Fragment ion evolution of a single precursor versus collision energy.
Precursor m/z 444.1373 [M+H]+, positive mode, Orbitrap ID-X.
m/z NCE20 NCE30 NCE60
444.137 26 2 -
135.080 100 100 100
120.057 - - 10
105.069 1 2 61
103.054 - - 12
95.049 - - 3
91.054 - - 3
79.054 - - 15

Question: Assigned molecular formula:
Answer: C25H21N3O3S
Question: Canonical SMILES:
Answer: COc1ccc(CCn2c(-c3cccs3)nc3c(c(=O)c4ccccc4n3C)c2=O)cc1
